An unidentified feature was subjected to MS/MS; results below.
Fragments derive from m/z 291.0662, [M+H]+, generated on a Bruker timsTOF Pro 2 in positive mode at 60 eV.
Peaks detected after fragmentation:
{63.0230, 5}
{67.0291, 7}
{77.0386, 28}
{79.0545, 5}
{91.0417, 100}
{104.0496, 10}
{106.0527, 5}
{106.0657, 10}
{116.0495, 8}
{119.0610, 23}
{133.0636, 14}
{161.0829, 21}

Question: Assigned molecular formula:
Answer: C11H10N6O2S
Question: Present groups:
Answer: aniline nitrogen; sulfonamide; benzene ring; imidazole
Question: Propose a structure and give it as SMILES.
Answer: O=S(=O)(Nc1ncn(-c2ccccc2)n1)c1c[nH]cn1
